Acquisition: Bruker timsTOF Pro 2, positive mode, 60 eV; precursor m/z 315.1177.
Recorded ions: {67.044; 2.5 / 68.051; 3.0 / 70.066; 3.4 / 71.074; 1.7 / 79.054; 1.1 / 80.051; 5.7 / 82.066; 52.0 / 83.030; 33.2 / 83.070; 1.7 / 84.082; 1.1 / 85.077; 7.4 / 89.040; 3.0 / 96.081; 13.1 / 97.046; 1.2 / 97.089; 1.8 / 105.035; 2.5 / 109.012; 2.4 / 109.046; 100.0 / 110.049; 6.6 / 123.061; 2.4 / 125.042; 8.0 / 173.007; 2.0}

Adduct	[M+H]+
Formula	C14H19FN2O3S
Smiles	CCC1C(=O)NCCCN1S(=O)(=O)c1c(C)cccc1F
Name	(3S)-3-ethyl-4-(2-fluoro-6-methylbenzenesulfonyl)-1,4-diazepan-2-one
